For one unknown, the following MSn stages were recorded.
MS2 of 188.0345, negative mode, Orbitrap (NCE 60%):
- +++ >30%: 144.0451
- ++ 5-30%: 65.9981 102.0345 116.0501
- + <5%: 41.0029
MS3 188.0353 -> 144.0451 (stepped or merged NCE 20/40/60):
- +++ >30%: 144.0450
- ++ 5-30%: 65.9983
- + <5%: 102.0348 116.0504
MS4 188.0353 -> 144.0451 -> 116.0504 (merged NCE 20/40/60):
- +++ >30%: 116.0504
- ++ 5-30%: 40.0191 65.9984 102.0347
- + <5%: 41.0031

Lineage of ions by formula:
C10H6NO3- -(CO2)-> C9H6NO- -(CO)-> C8H6N-
{"adduct": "[M-H]-", "formula": "C10H7NO3", "class": "Quinoline carboxylic acids", "smiles": "O=C(O)c1cc(=O)c2ccccc2[nH]1", "name": "kynurenic acid"}
